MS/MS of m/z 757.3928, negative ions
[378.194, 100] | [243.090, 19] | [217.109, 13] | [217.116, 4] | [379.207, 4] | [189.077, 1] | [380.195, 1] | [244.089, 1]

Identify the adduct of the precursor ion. [2M-H]-
Give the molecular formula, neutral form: C21H25N5O2
Parent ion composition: C42H49N10O4-
Tentative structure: n1c(C)c(CCC(=O)Nc2c(C)cccc2CC)c(C)n2ncc(C(N)=O)c12
Instrument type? Bruker timsTOF Pro 2
CE: 40 eV
CCS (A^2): 274.4
